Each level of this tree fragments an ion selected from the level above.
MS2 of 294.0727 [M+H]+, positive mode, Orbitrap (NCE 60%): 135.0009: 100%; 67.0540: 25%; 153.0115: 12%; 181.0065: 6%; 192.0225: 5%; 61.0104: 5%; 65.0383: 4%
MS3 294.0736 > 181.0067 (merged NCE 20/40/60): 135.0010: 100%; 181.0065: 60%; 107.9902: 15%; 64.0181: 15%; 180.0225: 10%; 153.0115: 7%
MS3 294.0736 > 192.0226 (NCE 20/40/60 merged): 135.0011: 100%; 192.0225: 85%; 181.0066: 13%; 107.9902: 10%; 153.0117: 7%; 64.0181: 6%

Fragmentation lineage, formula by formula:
C13H16N3OS2+ -(C5H10S)-> C8H6N3OS+
{"formula": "C13H15N3OS2", "smiles": "CSCC1CCCN1C(=O)c1ncnc2sccc12"}
